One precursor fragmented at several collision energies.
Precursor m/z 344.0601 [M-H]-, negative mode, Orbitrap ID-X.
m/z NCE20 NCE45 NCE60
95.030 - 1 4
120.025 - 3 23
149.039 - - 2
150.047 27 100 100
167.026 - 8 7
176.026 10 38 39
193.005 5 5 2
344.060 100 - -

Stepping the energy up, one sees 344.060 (C17H12ClFN3O2-) lose its lead to 150.047 (C7H5FN3-).
FRAGMENTS: 150.047 C7H5FN3-, 120.025 C7H3FN-
FORMULA: C17H13ClFN3O2
SMILES: Clc1ccc2c(c1)C(C(=O)Nc1n[nH]c3ccc(F)cc13)CCO2
